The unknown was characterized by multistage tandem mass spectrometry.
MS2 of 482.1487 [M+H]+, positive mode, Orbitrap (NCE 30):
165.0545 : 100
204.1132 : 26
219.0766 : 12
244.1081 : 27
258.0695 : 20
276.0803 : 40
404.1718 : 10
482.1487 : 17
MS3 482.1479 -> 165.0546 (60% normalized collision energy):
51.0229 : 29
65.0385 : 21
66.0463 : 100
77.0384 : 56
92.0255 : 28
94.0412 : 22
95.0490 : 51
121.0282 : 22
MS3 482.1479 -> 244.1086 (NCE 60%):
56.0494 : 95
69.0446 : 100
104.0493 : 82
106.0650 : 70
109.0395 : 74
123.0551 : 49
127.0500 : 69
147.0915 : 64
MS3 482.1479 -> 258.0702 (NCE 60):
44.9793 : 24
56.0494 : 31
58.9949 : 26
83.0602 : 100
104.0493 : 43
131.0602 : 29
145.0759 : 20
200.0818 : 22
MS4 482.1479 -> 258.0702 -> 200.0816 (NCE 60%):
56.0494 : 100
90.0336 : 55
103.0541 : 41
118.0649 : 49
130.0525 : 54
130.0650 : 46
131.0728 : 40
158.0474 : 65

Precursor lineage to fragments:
C23H24N5O5S+ -(C10H10N2O3S)-> C13H14N3O2+
C23H24N5O5S+ -(C10H12N2O4)-> C13H12N3OS+ -(C2H2S)-> C11H10N3O+
Formula: C23H23N5O5S
Smiles: COc1ccc(-c2nnc(SCC(=O)Nc3c(C)n(C)n(-c4ccccc4)c3=O)o2)cc1OC
